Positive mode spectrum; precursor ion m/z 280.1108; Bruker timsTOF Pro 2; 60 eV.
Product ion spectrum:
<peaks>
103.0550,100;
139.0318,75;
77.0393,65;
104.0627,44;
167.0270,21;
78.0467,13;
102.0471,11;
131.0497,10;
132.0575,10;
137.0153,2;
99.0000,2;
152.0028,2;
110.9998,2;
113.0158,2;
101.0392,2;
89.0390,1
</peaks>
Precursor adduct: [M+H]+
Neutral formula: C15H18ClNO2
Any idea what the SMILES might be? O=C(CC1CCC1)NCc1cc(Cl)cc2c1OCC2
